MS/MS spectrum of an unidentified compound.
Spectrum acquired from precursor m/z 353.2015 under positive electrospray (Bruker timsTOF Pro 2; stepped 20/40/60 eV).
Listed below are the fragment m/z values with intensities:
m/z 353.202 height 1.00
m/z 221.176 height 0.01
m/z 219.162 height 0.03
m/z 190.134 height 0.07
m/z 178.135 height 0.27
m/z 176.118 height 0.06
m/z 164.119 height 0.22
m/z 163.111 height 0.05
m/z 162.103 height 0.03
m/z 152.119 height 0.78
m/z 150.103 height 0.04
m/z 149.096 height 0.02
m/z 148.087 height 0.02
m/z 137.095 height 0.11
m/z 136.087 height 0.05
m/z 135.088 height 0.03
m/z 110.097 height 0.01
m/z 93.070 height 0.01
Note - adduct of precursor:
[M+H]+
Molecular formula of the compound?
C17H28N4O2S
Canonical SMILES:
Cc1cc(C(C)C)nc(N2CCN(S(=O)(=O)CCC3CC3)CC2)n1
